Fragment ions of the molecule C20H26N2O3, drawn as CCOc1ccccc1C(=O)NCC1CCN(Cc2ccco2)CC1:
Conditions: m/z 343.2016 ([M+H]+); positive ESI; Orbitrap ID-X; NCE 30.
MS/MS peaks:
productMz = [81.0332, 149.0594, 343.2010, 178.1224, 261.1596, 121.0645, 96.0806]
i = [1.00, 0.50, 0.41, 0.16, 0.13, 0.08, 0.05]
annotation = ["C5H5O+", "C9H9O2+", "C20H27N2O3+", "C11H16NO+", "C15H21N2O2+", "C8H9O+", "C6H10N+"]
